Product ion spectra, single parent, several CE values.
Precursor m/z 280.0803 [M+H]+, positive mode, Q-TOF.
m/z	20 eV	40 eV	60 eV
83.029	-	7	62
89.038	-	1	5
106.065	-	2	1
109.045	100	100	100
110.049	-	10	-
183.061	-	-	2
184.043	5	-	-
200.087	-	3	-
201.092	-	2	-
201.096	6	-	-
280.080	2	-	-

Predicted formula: C14H14FNO2S. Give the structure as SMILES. CS(=O)(=O)c1cccc(NCc2cccc(F)c2)c1.
